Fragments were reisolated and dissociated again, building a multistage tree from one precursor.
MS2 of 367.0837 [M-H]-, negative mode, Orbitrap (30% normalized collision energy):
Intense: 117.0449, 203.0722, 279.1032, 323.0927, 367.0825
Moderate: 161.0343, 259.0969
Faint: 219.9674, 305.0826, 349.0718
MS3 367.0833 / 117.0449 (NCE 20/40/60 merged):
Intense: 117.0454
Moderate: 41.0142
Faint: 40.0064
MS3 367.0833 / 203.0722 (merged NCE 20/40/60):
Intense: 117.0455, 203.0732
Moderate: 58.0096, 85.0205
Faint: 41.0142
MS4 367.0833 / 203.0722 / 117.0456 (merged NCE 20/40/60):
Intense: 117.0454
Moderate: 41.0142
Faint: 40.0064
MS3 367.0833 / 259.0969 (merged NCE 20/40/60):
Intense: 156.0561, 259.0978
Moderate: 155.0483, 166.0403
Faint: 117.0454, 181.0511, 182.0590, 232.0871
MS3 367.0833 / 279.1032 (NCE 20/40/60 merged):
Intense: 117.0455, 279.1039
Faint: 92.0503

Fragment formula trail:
C18H12FN4O4-, minus C2HFO4 gives C16H11N4-
C18H12FN4O4-, minus C2O4 gives C16H12FN4-
Which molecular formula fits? C18H13FN4O4
Top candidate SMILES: O=C(O)c1ccc(Nc2nc(Nc3cccc(C(=O)O)c3)ncc2F)cc1
